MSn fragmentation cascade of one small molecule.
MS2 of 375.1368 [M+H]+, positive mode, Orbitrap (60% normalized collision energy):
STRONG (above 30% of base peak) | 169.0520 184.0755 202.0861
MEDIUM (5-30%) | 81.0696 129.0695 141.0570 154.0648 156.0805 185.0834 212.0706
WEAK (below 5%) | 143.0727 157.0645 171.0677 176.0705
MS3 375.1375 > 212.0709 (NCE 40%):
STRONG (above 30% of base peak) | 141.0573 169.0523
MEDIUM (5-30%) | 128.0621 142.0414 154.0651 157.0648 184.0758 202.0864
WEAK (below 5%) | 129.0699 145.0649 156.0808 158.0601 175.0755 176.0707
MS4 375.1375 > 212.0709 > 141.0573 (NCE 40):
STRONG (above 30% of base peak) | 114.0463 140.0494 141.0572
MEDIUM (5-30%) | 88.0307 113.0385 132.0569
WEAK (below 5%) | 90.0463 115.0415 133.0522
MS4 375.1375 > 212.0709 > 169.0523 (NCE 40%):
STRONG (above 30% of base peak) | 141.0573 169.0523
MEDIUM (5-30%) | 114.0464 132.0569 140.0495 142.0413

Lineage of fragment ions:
C19H23N2O4S+ -(C6H13NO2S)-> C13H10NO2+ -(C3H3O2)-> C10H7N+
C19H23N2O4S+ -(C6H13NO2S)-> C13H10NO2+ -(C2H3O)-> C11H7NO+
{"formula": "C19H22N2O4S", "smiles": "COc1ccc(-c2cncc(C(=O)NCC3CCS(=O)(=O)CC3)c2)cc1"}
